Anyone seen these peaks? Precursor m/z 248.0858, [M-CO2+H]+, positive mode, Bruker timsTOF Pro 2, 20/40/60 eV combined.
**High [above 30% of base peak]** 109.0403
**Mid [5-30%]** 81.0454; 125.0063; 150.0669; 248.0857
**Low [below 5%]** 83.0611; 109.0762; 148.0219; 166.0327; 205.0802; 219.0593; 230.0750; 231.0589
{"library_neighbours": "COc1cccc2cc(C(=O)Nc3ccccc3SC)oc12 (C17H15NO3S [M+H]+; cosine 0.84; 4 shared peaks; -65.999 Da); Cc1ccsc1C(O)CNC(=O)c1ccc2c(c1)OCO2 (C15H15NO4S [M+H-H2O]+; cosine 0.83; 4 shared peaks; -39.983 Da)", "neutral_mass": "291.0678", "formula": "C13H13N3O3S", "smiles": "Cc1cc(CN(c2ccc(C#N)cc2)S(C)(=O)=O)on1", "name": "N-(4-cyanophenyl)-N-[(3-methyl-1,2-oxazol-5-yl)methyl]methanesulfonamide"}
